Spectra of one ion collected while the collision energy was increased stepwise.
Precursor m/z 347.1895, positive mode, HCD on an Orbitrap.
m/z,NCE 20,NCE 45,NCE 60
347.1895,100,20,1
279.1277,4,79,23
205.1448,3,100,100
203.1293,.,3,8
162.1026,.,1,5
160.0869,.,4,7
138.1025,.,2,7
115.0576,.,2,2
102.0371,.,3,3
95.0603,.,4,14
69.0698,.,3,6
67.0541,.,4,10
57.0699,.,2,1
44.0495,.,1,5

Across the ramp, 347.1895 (C18H27N4OS+) is the base peak at the low end and 205.1448 (C11H17N4+) at the high end.
1. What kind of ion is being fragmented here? [M+H]+
2. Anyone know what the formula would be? C18H26N4OS
3. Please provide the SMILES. Cc1ccc(N2CC3CN(C(=O)CSC4CCCC4)CC3C2)nn1
